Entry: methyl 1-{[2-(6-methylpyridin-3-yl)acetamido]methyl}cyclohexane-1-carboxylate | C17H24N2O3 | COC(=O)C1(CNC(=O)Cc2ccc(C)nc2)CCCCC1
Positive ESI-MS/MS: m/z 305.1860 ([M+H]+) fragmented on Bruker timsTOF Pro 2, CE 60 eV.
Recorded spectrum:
masses = [107.0737, 134.0609, 106.0658, 77.0389, 79.0546, 92.0500, 95.0860, 121.0768, 163.0871, 67.0545, 151.0871]
heights = [1000, 586, 584, 136, 134, 97, 83, 64, 36, 36, 27]
